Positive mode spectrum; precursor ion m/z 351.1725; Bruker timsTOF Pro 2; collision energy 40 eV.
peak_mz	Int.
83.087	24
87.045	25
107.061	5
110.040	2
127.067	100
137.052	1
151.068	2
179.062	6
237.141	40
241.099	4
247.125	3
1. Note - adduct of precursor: [M+H]+
2. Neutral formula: C18H23FN2O4
3. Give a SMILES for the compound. O=C(Nc1cc(NC(=O)C2COCCO2)ccc1F)C1CCCCC1
